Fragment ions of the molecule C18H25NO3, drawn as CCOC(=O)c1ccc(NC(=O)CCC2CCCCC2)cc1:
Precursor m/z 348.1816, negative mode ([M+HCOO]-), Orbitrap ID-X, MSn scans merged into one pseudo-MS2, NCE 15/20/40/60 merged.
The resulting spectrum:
44.9978 5
91.0428 10
92.0506 27
118.0299 3
135.0326 15
136.0404 5
164.0717 22
229.1472 10
230.1550 8
274.1448 18
302.1760 100
